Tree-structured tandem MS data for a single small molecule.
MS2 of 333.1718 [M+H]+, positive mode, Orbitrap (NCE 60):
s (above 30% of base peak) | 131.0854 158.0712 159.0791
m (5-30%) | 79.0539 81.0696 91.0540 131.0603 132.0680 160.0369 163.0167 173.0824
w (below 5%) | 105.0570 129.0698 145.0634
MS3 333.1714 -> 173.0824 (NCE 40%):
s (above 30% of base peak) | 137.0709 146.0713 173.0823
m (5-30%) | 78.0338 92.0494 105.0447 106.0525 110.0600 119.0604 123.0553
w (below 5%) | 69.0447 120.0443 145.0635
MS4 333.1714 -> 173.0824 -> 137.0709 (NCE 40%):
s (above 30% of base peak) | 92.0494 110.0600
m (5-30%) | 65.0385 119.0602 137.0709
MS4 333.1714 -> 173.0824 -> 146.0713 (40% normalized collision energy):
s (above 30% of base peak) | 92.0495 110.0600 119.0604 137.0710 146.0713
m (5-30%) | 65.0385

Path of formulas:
C20H21N4O+ -(C11H12O)-> C9H9N4+ -(CHN)-> C8H8N3+
{"formula": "C20H20N4O", "smiles": "c1ccc(C2(C(=O)NCc3ccc(-n4ccnc4)nc3)CC2)c(C)c1"}
